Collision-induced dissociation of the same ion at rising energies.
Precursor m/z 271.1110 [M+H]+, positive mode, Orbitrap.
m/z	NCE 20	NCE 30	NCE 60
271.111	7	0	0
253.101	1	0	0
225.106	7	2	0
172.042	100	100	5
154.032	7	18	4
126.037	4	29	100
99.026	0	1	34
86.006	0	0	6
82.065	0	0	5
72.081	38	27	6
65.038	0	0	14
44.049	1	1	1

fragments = 154.032 C7H8NOS+, 126.037 C6H8NS+, 72.081 C4H10N+
formula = C12H18N2O3S
smiles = CCCN(CC(=O)O)C(=O)c1ncsc1C(C)C
